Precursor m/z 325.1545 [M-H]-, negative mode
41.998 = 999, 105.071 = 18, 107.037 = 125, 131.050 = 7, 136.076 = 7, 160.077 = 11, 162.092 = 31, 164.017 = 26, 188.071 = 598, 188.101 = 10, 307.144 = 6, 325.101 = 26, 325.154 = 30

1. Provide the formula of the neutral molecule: C19H22N2O3
2. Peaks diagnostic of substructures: 41.998 = cyanate
3. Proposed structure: CCOc1ccc(NC(=O)NCC2(O)Cc3ccccc3C2)cc1
4. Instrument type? Orbitrap ID-X, MSn scans merged into one pseudo-MS2
5. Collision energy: stepped or merged NCE 15/20/40/60
